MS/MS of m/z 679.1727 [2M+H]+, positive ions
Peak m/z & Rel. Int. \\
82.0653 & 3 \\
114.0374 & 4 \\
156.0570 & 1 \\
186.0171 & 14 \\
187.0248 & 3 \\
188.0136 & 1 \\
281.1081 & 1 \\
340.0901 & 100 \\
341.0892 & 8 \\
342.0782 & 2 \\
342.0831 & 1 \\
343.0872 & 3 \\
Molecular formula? C13H17N5O2S2. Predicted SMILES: Cn1c(CSc2nnc(N3CCCC3)s2)cc(=O)n(C)c1=O. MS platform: Bruker timsTOF Pro 2. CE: 40 eV. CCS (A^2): 232.4.
